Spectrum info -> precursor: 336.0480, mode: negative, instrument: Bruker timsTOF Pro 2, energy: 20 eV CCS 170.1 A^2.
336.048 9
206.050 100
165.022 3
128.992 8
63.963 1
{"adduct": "[M-H]-", "formula": "C13H17ClFNO4S", "fragments": "206.050 C7H12NO4S-, 128.992 C6H3ClF-", "smiles": "CC(NS(=O)(=O)CC1COCOC1)c1c(F)cccc1Cl"}
